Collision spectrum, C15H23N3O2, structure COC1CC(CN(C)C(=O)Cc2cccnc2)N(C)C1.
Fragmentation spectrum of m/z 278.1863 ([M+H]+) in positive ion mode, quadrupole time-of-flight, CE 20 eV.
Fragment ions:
Major (over 30%): 120.0451 128.1076 159.1499 278.1873 | Moderate (5 to 30%): 96.0814 | Minor (up to 5%): 127.1238 233.1291
